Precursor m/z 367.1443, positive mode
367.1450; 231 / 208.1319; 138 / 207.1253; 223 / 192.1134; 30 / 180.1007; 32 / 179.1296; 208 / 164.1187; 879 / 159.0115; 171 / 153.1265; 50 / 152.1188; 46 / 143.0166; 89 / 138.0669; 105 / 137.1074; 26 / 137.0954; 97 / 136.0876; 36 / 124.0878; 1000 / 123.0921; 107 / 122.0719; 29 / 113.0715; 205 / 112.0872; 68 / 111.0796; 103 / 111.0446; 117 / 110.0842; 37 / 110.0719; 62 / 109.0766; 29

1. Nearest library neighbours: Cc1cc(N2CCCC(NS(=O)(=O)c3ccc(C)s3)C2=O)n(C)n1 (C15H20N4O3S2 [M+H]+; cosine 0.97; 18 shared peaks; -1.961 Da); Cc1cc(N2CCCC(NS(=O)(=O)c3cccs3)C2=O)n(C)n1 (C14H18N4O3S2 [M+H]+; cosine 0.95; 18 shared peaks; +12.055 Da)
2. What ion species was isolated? [M+H]+
3. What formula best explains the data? C16H22N4O4S
4. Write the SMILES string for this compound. Cc1cc(N2CCCC(NS(=O)(=O)c3cc(C)oc3C)C2=O)n(C)n1
5. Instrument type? Bruker timsTOF Pro 2
6. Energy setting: 40 eV
7. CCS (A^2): 186.0
